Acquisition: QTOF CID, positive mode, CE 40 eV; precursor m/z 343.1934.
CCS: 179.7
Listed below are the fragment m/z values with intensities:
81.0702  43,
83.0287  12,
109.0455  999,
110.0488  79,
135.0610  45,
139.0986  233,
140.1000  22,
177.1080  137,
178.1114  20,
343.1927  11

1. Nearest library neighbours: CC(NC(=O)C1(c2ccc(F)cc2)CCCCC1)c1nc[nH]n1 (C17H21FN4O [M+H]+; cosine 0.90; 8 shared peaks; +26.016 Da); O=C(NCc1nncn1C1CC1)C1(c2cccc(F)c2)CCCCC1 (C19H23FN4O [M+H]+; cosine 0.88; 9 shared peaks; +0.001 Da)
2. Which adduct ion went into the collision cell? [M+H]+
3. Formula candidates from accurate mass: C13H31ClN4O2S (+1.5 ppm), C19H23FN4O (+1.6 ppm), C17H28FN2O2P (-3.3 ppm); 43 CHNOPSFCl formulas within 10 ppm
4. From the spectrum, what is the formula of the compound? C19H23FN4O
5. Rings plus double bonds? 10
6. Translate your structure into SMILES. Cc1nnc(NC(=O)C2(c3ccc(F)cc3)CCCCC2)n1C1CC1
